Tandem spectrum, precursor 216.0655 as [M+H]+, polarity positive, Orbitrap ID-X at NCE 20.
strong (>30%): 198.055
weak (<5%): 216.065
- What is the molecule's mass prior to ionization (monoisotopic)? 215.0582
- Possible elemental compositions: C12H9NO3 (-0.1 ppm), C7H12F3NOS (-4.4 ppm), C6H15Cl2N3O (-4.6 ppm); 7 CHNOPSFCl formulas within 5 ppm
- Formula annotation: C12H9NO3
- Functional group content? carboxylic acid; benzene ring; pyridine
- What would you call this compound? 2-(pyridin-2-yloxy)benzoic acid
- What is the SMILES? O=C(O)c1ccccc1Oc1ccccn1
